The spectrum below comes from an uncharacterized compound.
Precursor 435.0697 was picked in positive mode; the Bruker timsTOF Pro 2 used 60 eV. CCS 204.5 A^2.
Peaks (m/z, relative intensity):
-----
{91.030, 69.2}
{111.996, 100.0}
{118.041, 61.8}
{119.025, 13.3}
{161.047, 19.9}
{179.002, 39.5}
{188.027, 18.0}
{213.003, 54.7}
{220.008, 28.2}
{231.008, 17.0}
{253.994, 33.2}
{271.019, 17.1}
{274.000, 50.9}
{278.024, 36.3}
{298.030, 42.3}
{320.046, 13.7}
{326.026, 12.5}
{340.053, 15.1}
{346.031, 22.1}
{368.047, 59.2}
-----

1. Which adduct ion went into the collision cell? [M+H]+
2. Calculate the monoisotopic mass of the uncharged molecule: 434.0618
3. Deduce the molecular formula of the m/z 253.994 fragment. C10H3ClF2N3O+
4. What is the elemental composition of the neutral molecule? C17H10ClF3N8O
5. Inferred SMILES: FC(F)(F)c1c(C(=O)Nc2ccc(-n3cncn3)nc2)cnn1-c1ncccc1Cl
